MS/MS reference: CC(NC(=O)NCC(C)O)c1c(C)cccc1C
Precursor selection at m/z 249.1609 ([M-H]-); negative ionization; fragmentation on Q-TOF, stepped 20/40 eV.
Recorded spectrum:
100.0399 / 999 (C4H6NO2-)
249.1611 / 714 (C14H21N2O2-)
174.0920 / 135 (C11H12NO-)
117.0663 / 119 (C4H9N2O2-)
217.1095 / 53 (C13H15NO2-)
81.0460 / 51 (C4H5N2-)
159.0689 / 50 (C10H9NO-)
CCS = 161.7
